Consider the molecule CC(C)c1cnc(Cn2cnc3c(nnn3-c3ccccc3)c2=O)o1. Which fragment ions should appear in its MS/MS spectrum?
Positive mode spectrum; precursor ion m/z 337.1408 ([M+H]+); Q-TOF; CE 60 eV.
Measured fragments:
mz,intensity
80.0504,100
81.0580,85
94.0662,68
82.0657,41
96.0816,40
77.0395,39
79.0552,32
124.0767,24
